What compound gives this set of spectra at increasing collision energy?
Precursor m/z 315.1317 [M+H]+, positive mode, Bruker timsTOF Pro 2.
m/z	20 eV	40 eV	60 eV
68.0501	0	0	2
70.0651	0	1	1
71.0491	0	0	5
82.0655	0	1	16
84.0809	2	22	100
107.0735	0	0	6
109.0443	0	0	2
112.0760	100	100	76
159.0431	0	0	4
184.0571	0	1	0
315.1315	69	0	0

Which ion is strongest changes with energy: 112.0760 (C6H10NO+) at the low end, 84.0809 (C5H10N+) at the high end.
1. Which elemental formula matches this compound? C15H17F3N2O2
2. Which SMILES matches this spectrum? Cc1c(NC(=O)C2CCCC(=O)N2C)cccc1C(F)(F)F
